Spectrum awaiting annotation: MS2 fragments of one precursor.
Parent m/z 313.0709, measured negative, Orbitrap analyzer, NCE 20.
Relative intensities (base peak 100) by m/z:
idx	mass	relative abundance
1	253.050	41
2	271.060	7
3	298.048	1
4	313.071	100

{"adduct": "[M-H]-", "precursor_ion": "C17H13O6-", "formula": "C17H14O6", "np_class": "Shikimates and Phenylpropanoids / Flavonoids / Dihydroflavonols", "smiles": "CC(=O)OC1C(=O)c2c(O)cc(O)cc2OC1c1ccccc1", "reported_from": "Populus yunnanensis, Populus tristis, among others"}
